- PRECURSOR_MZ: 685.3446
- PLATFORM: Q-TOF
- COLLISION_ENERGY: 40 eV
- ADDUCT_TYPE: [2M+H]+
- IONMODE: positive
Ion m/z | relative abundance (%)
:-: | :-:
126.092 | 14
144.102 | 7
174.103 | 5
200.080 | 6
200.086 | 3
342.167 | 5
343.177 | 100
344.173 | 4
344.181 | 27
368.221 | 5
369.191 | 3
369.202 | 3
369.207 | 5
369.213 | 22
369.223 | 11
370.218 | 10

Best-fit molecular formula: C18H22N4O3
Structure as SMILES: c1cccc(Cn2cc(NC(=O)NC3CCC(C(=O)O)CC3)cn2)c1
